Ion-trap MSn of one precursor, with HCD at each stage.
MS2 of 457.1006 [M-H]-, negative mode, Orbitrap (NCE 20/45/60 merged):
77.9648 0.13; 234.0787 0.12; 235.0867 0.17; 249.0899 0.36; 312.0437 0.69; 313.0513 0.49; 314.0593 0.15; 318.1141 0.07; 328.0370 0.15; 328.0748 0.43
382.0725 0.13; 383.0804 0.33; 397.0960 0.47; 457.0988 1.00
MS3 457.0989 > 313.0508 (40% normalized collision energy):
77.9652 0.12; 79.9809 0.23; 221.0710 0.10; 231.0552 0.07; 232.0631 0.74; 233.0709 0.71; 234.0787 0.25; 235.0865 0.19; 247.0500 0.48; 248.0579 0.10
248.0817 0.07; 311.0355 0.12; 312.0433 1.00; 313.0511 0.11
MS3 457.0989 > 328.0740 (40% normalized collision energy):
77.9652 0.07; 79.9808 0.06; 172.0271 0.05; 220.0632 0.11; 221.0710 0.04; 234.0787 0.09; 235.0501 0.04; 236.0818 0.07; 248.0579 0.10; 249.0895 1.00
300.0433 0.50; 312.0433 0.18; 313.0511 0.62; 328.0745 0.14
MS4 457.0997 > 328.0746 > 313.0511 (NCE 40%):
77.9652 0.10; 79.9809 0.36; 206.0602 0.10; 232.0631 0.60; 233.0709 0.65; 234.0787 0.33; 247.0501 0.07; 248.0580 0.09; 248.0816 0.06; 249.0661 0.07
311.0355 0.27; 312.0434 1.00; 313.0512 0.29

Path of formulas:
C21H21N4O4S2- -(C5H7NOS)-> C16H14N3O3S- -(CH3)-> C15H11N3O3S-
{"formula": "C21H22N4O4S2", "class": "Quinoline carboxamides", "name": "4-{[8-METHOXY-2-(THIOMORPHOLINE-4-CARBONYL)QUINOLIN-4-YL]AMINO}BENZENE-1-SULFONAMIDE", "smiles": "COc1cccc2c(Nc3ccc(S(N)(=O)=O)cc3)cc(C(=O)N3CCSCC3)nc12"}
